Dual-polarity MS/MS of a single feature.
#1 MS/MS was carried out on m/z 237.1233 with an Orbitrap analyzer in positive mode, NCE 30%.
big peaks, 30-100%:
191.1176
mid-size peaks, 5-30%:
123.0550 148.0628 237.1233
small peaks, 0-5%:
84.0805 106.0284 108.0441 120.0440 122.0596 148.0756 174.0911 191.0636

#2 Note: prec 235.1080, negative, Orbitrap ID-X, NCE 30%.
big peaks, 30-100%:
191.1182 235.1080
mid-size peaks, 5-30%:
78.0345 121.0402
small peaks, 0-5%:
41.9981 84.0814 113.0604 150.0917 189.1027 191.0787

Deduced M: 236.1160 from 237.1233 as [M+H]+; 236.1153 from 235.1080 as [M-H]-.
Neutral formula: C12H16N2O3
Peak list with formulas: from the [M+H]+ precursor, 191.1176 C11H15N2O+, 148.0628 C8H8N2O+, 123.0550 C6H7N2O+
What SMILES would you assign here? CC(C)C(C)(NC(=O)c1cccnc1)C(=O)O
